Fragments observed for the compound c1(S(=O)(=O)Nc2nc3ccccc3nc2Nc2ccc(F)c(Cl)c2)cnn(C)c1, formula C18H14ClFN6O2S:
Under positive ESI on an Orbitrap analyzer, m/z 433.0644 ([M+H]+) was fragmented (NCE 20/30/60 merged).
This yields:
**strong** 252.080	287.049	288.057	369.021	433.064
**medium** 83.060	144.055	145.007	251.073	286.042	289.065	351.011
**weak** 253.088	271.031
